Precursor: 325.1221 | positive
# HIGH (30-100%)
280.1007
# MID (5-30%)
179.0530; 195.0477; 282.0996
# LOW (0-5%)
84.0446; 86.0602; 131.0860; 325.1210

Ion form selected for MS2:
[M+H]+
Formulas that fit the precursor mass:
C14H18FN4O2P (-1.0 ppm), C15H20N2O4S (+1.4 ppm), C16H21O5P (+6.7 ppm), C14H23F2O2PS (+7.3 ppm), C9H20ClF3N4O3 (-8.6 ppm); 59 CHNOPSFCl formulas within 10 ppm
Best-fit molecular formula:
C15H20N2O4S
Structural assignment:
NC(=O)C1COCCN1S(=O)(=O)c1ccc2c(c1)CCCC2
Instrument:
Bruker timsTOF Pro 2
Which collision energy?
20 eV
Collision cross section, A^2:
174.8
